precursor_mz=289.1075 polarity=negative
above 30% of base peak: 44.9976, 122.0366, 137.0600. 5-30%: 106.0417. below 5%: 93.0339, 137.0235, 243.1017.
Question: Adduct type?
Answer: [M+HCOO]-
Question: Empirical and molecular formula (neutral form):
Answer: C15H16O3
Question: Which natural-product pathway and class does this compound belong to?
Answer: Shikimates and Phenylpropanoids; Stilbenoids; Monomeric stilbenes
Question: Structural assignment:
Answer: COc1cc(O)cc(CCc2ccccc2O)c1
Question: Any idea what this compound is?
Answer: Batatasin IV
Question: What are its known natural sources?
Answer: Dioscorea alata, Dioscorea rotundata, Dioscorea polystachya and 2 more
Question: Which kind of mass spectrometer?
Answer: Orbitrap ID-X
Question: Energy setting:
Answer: 60% (normalized)
